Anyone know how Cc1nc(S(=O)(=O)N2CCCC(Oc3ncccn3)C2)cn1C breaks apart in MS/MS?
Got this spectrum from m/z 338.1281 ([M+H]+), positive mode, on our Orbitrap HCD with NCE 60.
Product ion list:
42.034; I=33 C2H4N+
67.054; I=5 C5H7+
68.050; I=7 C4H6N+
82.065; I=13 C5H8N+
83.073; I=25 C5H9N+
86.006; I=13 C3H4NS+
95.061; I=12 C5H7N2+
127.033; I=12
145.044; I=7
177.034; I=100
188.050; I=18
242.097; I=5 C10H16N3O2S+
